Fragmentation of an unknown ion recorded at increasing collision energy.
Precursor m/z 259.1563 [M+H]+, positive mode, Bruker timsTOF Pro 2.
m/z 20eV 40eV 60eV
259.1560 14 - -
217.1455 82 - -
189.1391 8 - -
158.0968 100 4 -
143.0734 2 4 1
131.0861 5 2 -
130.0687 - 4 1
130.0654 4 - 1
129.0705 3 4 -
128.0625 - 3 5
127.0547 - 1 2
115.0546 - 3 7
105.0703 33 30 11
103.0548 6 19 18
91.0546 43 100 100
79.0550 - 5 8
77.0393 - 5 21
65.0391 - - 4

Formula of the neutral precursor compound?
C14H18N4O
Output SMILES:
CC(=O)N(C)Cc1cn(CCc2ccccc2)nn1
